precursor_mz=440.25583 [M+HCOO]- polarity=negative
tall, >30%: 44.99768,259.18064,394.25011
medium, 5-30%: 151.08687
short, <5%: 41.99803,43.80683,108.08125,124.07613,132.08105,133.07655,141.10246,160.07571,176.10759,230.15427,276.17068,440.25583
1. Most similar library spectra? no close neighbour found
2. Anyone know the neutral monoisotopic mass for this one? 395.2573
3. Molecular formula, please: C24H33N3O2
4. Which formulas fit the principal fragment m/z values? 394.25011 C24H32N3O2-; 259.18064 C16H23N2O-; 108.08125 C7H10N-
5. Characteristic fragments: 41.99803 = cyanate
6. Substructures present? amide, benzene ring, piperidine
7. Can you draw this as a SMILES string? CCc1ccc(CNC(=O)CC2CCN(C(=O)c3[nH]c(C)c(C)c3C)CC2)cc1
8. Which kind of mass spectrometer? Orbitrap ID-X
9. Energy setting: stepped or merged NCE 15/20/60
